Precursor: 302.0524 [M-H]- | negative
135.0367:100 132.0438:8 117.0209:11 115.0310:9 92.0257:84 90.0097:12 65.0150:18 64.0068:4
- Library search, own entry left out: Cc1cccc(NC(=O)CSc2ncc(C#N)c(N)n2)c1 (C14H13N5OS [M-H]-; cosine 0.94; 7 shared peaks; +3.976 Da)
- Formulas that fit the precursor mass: C14H16Cl2FNO (+1.2 ppm), C10H17ClF2NO3P (-1.9 ppm), C13H10FN5OS (+2.2 ppm), C10H14N3O6P (-7.7 ppm), C7H15ClFN5O3S (+9.4 ppm); 53 CHNOPSFCl formulas within 10 ppm
- What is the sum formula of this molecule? C13H10FN5OS
- Main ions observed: 132.0438 C8H6NO-; 117.0209 C5HN4-; 92.0257 C4H2N3-; 90.0097 C4N3-
- What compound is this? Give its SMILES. N#Cc1cnc(SCC(=O)Nc2ccc(F)cc2)nc1N
- Which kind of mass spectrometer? Bruker timsTOF Pro 2
- Energy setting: 60 eV
- CCS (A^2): 162.6
